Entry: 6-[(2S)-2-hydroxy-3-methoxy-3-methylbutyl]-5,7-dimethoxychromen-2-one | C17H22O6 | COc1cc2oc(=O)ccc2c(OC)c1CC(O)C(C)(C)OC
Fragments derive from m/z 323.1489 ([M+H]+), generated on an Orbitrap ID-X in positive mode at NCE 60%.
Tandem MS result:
above 30% of base peak: 205.0492 235.0598 219.0649
5-30%: 191.0698 175.0386 207.0650 177.0543 220.0728
